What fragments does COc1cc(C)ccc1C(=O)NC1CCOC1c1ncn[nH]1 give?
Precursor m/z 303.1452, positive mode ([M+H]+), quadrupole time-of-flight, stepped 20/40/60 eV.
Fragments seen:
INTENSE (over 30%) | 149.0606 [C9H9O2+]
MODERATE (5 to 30%) | 91.0551 [C7H7+],106.0419 [C5H4N3+]
FAINT (up to 5%) | 78.0472 [C6H6+],105.0343 [C7H5O+],134.0367 [C6H4N3O+],303.1458 [C15H19N4O3+]
CCS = 170.3
